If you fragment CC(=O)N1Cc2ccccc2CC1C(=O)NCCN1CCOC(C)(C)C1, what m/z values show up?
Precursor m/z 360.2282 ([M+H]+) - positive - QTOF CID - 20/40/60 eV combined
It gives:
> 30 % | 132.081 [C9H10N+] / 174.092 [C11H12NO+] / 360.228 [C20H30N3O3+]
5–30 % | 130.066 [C9H8N+] / 142.123 [C8H16NO+] / 202.087 [C12H12NO2+] / 245.129 [C14H17N2O2+]
≤ 5 % | 72.045 [C3H6NO+] / 117.058 [C8H7N+] / 342.218 [C20H28N3O2+]
Ion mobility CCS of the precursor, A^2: 183.6
